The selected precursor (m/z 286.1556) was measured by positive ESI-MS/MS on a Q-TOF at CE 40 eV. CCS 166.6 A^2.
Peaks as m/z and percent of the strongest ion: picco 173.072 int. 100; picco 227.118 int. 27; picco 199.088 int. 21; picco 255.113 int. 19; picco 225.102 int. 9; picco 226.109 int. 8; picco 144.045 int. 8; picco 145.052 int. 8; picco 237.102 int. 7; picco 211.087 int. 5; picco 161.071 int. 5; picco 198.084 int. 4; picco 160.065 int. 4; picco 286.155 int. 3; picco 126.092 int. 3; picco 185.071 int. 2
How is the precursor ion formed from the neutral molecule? [M+H]+. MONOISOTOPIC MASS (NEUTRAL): 285.1477. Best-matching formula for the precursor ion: C16H20N3O2+. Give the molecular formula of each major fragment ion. 255.113 C15H15N2O2+, 227.118 C14H15N2O+, 226.109 C14H14N2O+, 225.102 C14H13N2O+, 199.088 C12H11N2O+, 173.072 C10H9N2O+, 145.052 C9H7NO+, 144.045 C9H6NO+. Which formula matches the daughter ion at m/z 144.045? C9H6NO+. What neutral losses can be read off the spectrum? CH5N (methylamine) to 255.113. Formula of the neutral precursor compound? C16H19N3O2. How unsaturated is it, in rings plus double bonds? 9. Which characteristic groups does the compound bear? amide; phenol; aniline nitrogen; benzene ring; pyridine; piperidine. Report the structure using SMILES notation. CNC(=O)C1CCN(c2ccc3cccc(O)c3n2)CC1.
